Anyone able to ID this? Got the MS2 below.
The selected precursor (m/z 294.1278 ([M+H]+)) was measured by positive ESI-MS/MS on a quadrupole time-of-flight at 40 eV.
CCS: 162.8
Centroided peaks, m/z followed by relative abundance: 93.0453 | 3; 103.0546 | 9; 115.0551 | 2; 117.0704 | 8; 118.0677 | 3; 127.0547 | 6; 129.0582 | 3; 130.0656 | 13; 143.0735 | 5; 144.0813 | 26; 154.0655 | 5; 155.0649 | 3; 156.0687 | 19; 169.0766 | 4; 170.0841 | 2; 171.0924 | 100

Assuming [M+H]+, subtracting the adduct gives 294.1278 - 1.0073 = 293.1205 Da for the neutral.
27 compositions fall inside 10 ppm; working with C14H19N3O2S (+2.5 ppm; RDBE 7).
So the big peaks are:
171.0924 C11H11N2+, loss of C3H9NO2S
169.0766 C11H9N2+, loss of C3H11NO2S
156.0687 C10H8N2+, loss of C4H12NO2S
154.0655 C11H8N+, loss of C3H12N2O2S
103.0546 C8H7+, loss of C6H13N3O2S
Portions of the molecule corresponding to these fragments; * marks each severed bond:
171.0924 *C(C)c1cccc(-n2cccn2)c1
169.0766 *C(C)c1cccc(-n2cccn2)c1
156.0687 *C(*)c1cccc(-n2cccn2)c1
103.0546 *c1cccc(C(*)C)c1
We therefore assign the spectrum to CCCS(=O)(=O)NC(C)c1cccc(-n2cccn2)c1, a compound of formula C14H19N3O2S.
Note: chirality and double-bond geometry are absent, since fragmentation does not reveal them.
